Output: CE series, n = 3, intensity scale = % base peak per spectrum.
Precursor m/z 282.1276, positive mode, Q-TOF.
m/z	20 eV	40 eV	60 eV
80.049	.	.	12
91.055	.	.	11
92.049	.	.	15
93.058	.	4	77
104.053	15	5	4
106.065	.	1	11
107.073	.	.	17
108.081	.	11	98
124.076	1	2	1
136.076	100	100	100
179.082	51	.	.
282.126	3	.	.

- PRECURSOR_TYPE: [M+H]+
- Base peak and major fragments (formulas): 179.082 C9H11N2O2+, 136.076 C8H10NO+, 108.081 C7H10N+, 107.073 C7H9N+, 106.065 C7H8N+, 104.053 C4H10NS+, 93.058 C6H7N+, 92.049 C6H6N+
- Elemental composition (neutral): C13H19N3O2S
- Compound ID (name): N-[(4,6-dimethyl-2-oxo-1,2-dihydropyridin-3-yl)methyl]thiomorpholine-4-carboxamide
- Any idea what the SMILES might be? Cc1cc(C)c(CNC(=O)N2CCSCC2)c(=O)[nH]1
